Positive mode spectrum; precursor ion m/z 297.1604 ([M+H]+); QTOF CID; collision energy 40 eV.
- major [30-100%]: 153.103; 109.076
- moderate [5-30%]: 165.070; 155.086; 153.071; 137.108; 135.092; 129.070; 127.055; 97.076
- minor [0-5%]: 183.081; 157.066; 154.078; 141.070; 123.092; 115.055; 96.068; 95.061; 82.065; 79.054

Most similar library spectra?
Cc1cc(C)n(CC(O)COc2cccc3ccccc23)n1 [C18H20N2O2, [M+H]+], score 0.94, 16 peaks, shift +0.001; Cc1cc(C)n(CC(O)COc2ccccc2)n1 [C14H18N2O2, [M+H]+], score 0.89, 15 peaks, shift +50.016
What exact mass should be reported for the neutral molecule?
296.1525
Assigned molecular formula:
C18H20N2O2
Exercise: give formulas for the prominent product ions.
153.103 C8H13N2O+, 109.076 C6H9N2+, 97.076 C5H9N2+
Translate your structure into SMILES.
n1c(C)cc(C)n1CC(O)COc1ccc2ccccc2c1
Identity:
1-(3,5-dimethyl-1H-pyrazol-1-yl)-3-(naphthalen-2-yloxy)propan-2-ol
